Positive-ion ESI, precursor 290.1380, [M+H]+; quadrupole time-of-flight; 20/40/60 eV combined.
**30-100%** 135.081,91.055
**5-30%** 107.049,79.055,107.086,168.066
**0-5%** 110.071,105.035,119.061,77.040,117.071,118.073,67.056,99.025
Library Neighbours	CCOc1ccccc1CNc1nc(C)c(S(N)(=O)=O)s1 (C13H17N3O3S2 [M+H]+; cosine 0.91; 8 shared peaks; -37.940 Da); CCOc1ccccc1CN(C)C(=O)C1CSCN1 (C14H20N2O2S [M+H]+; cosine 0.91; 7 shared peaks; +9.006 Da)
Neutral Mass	289.1314
Candidate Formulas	C11H20ClN5O2 (+0.6 ppm), C11H19F4NO3 (+2.1 ppm), C16H19NO4 (-2.4 ppm), C13H20FNO5 (-6.3 ppm), C17H15N5 (-7.0 ppm); 22 CHNOPSFCl formulas within 10 ppm
Formula	C16H19NO4
Fragments	135.081 C9H11O+, 107.049 C7H7O+, 91.055 C7H7+
Groups	carboxylic acid; amide; benzene ring
Smiles	CCOc1ccccc1CNC(=O)C1(C(=O)O)CC=CC1
Name	1-{[(2-ethoxyphenyl)methyl]carbamoyl}cyclopent-3-ene-1-carboxylic acid
